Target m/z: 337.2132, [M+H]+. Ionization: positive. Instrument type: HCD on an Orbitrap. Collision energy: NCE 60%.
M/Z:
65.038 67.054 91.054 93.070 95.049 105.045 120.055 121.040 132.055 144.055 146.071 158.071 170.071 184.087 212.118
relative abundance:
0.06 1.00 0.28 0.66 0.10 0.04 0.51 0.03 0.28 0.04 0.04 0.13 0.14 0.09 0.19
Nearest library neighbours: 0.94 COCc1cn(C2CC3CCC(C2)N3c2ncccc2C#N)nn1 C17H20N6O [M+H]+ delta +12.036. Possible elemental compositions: C15H29FN2O5 (-0.4 ppm), C11H25F5N6 (-0.5 ppm), C19H24N6 (-1.0 ppm), C18H34ClFS (+1.6 ppm); 12 CHNOPSFCl formulas within 5 ppm. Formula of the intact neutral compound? C19H24N6. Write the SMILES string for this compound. C12CCC(CC(n3cc(C(C)(C)C)nn3)C1)N2c1cccc(C#N)n1.
